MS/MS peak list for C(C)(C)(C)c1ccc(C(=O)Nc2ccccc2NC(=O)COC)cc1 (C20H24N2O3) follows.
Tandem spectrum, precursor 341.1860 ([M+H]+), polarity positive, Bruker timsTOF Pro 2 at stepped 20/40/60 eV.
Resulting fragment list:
91.0543   7%
105.0700   8%
117.0703   2%
118.0779   10%
131.0584   3%
133.1014   4%
146.0730   11%
161.0966   100%
341.1855   2%
